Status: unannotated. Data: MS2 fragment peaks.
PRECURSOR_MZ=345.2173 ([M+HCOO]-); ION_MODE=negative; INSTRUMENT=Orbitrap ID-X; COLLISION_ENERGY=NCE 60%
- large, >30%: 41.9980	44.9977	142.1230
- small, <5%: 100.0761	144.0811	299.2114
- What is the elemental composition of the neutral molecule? C19H28N2O
- Name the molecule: N-[2-(5-methyl-1H-indol-3-yl)ethyl]-2-propylpentanamide
- Candidate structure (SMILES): CCCC(CCC)C(=O)NCCc1c[nH]c2ccc(C)cc12
